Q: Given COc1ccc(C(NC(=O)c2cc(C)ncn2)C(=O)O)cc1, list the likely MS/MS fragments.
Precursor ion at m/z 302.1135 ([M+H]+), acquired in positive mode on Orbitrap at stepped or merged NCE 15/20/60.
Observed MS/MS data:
Tall (> 30 %): 109.065 [C7H9O+], 165.055 [C9H9O3+]. Medium (5–30 %): 94.041 [C6H6O+], 95.049 [C6H7O+], 137.060 [C8H9O2+], 302.114 [C15H16N3O4+].
